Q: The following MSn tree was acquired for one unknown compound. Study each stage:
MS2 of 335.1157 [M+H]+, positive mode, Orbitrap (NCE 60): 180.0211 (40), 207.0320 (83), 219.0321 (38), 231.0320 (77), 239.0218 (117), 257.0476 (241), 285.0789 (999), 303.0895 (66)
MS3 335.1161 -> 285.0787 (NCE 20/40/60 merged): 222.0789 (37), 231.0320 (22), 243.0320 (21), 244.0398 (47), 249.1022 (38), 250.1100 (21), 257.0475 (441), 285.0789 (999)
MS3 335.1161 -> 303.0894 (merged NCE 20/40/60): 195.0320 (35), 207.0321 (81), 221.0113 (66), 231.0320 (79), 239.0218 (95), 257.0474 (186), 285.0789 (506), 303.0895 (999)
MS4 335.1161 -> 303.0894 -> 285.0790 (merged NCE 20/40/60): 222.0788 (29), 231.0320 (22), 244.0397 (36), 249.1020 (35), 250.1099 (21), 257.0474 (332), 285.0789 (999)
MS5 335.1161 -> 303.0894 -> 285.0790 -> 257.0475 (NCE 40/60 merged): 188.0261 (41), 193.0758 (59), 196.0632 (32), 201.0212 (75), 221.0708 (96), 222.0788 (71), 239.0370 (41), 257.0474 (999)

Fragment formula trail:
C17H20ClN2O3+ -(CH6O2)-> C16H14ClN2O+
C17H20ClN2O3+ -(CH4O)-> C16H16ClN2O2+ -(H2O)-> C16H14ClN2O+ -(C2H4)-> C14H10ClN2O+
Molecular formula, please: C17H19ClN2O3. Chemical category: Quinolines and derivatives / Quinolones and derivatives. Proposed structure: COC(=O)c1c(NC2CCCCC2)c2cccc(Cl)c2[nH]c1=O. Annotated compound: METHYL 8-CHLORO-4-(CYCLOHEXYLAMINO)-2-OXO-1,2-DIHYDROQUINOLINE-3-CARBOXYLATE.
